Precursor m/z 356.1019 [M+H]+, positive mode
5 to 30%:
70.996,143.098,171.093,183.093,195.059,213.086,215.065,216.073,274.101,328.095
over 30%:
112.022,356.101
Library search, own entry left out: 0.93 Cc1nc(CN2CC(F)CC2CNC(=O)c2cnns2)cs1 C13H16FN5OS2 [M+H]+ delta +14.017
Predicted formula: C14H18FN5OS2
Assign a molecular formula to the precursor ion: C14H19FN5OS2+
Major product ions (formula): 215.065 C9H12FN2OS+, 213.086 C10H14FN2S+, 195.059 C9H11N2OS+, 171.093 C8H12FN2O+, 143.098 C7H12FN2+, 112.022 C5H6NS+
Enter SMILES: Cc1nc(CN2CC(F)CC2CN(C)C(=O)c2cnns2)cs1
MS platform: Bruker timsTOF Pro 2
CE: 20/40/60 eV combined
